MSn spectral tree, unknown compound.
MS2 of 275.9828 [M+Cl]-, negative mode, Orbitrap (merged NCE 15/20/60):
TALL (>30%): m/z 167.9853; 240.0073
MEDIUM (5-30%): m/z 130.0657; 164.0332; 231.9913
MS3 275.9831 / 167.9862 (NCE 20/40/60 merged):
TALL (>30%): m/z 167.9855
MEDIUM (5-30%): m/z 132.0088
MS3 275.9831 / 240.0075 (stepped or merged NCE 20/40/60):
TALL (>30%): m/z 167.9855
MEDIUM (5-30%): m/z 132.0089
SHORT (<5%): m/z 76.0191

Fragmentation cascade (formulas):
C10H8Cl2NO4-, minus C3H5ClO2 gives C7H3ClNO2-
C10H8Cl2NO4-, minus ClH gives C10H7ClNO4-
Which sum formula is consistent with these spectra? C10H8ClNO4
In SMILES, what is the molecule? O=C(O)CCn1c(=O)oc2cc(Cl)ccc21
